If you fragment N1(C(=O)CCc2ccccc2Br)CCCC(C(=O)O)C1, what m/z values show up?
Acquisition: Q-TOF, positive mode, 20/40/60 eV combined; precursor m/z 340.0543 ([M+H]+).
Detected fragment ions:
[78.0461,8] [84.0807,90] [103.0531,14] [104.0624,94] [112.0754,75] [130.0864,100] [168.9639,7] [182.9814,12] [184.9778,34] [340.0586,17]
Collision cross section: 243.4
